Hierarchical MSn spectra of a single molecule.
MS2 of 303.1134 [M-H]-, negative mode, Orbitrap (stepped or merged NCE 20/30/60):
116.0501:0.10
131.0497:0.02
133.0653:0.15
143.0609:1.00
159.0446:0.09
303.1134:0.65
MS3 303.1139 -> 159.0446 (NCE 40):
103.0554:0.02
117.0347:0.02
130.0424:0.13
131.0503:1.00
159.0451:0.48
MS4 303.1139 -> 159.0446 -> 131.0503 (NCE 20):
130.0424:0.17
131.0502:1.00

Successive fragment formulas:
C19H15N2O2- -(C9H8N2)-> C10H7O2- -(CO)-> C9H7O-
Question: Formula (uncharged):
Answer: C19H16N2O2
Question: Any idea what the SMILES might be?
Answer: O=C(Nc1cnc2ccccc2c1)C1CCOc2ccccc21
